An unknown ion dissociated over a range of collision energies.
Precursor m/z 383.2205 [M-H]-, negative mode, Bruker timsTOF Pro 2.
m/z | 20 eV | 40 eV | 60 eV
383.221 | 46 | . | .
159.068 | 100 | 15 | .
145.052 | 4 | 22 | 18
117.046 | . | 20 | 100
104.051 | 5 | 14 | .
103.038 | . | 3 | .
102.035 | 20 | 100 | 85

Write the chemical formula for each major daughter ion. 159.068 C8H7N4-, 145.052 C7H5N4-. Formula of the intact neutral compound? C20H28N6O2. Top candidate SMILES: CC(NC(=O)Cn1nnc(-c2ccccc2)n1)C1(N2CCOCC2)CCCC1.
